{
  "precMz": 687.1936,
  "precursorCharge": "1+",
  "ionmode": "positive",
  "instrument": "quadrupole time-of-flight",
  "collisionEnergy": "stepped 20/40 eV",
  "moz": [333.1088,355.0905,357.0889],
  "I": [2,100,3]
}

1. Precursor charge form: [2M+Na]+
2. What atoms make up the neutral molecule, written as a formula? C14H18F2N2O3S
